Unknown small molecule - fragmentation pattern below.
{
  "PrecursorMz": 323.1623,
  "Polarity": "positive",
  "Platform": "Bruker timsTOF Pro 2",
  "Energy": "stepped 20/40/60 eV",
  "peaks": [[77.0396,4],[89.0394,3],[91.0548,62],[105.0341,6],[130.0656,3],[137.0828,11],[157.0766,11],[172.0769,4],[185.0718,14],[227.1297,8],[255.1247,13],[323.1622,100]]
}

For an [M+H]+ ion, the uncharged species has mass 323.1623 - 1.0073 = 322.1550 Da.
Candidates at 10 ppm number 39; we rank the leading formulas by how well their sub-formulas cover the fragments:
C17H18N6O +2.5 ppm, 100%
C9H20ClFN10 +1.6 ppm, 95%
C14H19FN6O2 -1.0 ppm, 91%
C15H23N4O2P -2.6 ppm, 91%
Highest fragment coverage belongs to C17H18N6O, which deviates by +2.5 ppm and has RDBE 12.
With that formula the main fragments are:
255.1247 C14H15N4O+, loss of C3H4N2
227.1297 C13H15N4+, loss of C4H4N2O
185.0718 C11H9N2O+, loss of C6H10N4
172.0769 C11H10NO+, loss of C6H9N5
157.0766 C10H9N2+, loss of C7H10N4O
137.0828 C6H9N4+, loss of C11H10N2O
105.0341 C7H5O+, loss of C10H14N6; benzoyl
91.0548 C7H7+, loss of C10H12N6O; benzyl/tropylium
77.0396 C6H5+, loss of C11H14N6O; phenyl
Answer: 1-[(4-{3-methyl-5H,6H,7H,8H-[1,2,4]triazolo[4,3-a]pyrazine-7-carbonyl}phenyl)methyl]-1H-pyrazole; C17H18N6O; Cc1nnc2n1CCN(C(=O)c1ccc(Cn3cccn3)cc1)C2
